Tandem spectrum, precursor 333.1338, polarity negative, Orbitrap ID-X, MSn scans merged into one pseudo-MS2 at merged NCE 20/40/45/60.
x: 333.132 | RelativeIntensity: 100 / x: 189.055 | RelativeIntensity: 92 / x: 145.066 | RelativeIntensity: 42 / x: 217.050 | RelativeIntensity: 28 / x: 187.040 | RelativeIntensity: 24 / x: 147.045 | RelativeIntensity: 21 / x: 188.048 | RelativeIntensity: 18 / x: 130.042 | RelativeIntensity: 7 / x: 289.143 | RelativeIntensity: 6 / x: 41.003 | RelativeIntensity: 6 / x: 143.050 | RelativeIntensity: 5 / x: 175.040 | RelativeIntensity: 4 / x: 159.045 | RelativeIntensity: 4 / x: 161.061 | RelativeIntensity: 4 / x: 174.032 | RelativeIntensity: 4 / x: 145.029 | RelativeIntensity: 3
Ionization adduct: [M-H]-
Monoisotopic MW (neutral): 334.1416
Formulas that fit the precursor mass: C13H23ClN4O4 (+0.9 ppm), C18H22O6 (-1.7 ppm), C14H18F4N4O (-1.8 ppm), C9H24FN4O6P (-2.0 ppm), C10H25F2N4O2PS (+2.1 ppm); 28 CHNOPSFCl formulas within 5 ppm
What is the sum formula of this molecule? C18H22O6
What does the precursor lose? CO2 (carbon dioxide) to 289.143
Rings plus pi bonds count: 8
Natural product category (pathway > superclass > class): Polyketides / Macrolides / Zearalenones
Proper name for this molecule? aigialomycin D
Canonical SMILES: CC1CC=CC(O)C(O)CCC=Cc2cc(O)cc(O)c2C(=O)O1
